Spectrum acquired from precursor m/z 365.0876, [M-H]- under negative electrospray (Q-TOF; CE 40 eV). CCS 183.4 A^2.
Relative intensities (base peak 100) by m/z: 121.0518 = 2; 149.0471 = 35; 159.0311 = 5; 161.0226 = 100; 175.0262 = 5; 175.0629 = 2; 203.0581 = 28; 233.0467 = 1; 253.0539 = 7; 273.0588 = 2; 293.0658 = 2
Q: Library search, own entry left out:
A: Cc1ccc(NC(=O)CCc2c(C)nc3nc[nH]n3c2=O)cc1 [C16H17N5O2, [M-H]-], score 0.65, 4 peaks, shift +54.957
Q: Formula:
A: C16H13F3N4O3
Q: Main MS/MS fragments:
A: 175.0262 C7H3N4O2-, 161.0226 C7H4F3O-, 149.0471 C6H5N4O-
Q: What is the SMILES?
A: CC(Oc1ccccc1C(F)(F)F)C(=O)Nc1nnc(-c2ccoc2)[nH]1
Q: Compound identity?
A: N-[5-(furan-3-yl)-4H-1,2,4-triazol-3-yl]-2-[2-(trifluoromethyl)phenoxy]propanamide
